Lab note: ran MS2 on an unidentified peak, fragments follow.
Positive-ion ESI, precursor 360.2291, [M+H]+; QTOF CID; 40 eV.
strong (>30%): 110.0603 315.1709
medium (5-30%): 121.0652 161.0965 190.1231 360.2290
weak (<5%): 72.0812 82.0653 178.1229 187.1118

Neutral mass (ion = [M+H]+): 360.2291 - 1.0073 = 359.2218 Da.
Entry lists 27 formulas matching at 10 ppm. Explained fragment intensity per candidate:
C20H29N3O3 +2.6 ppm, 100%
C10H27F2N9O3 +3.7 ppm, 63%
C15H30ClN7O +5.0 ppm, 88%
The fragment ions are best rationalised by C20H29N3O3 (delta +2.6 ppm, RDBE 8).
Peak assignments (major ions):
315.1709 C18H23N2O3+, loss of dimethylamine or ethylamine (C2H7N)
190.1231 C12H16NO+, loss of C8H14N2O2
161.0965 C11H13O+, loss of C9H17N3O2
121.0652 C8H9O+, loss of C12H21N3O2
110.0603 C6H8NO+, loss of C14H22N2O2
Correct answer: N1(C(=O)C2CC(=O)N(CCN(C)C)C2)CCCC1c1ccccc1OC with formula C20H29N3O3
